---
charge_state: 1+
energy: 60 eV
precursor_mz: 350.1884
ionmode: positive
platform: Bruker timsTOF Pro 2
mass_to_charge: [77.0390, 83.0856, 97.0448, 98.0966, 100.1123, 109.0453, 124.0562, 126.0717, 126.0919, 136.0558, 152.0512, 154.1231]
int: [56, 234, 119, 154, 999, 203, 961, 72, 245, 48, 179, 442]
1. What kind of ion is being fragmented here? [M+H]+
2. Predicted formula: C18H24FN3O3
3. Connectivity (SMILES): Cc1ccc(NC(=O)C(=O)NCCC(=O)N2CCCCC2C)cc1F
4. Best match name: N'-(3-fluoro-4-methylphenyl)-N-[3-(2-methylpiperidin-1-yl)-3-oxopropyl]ethanediamide
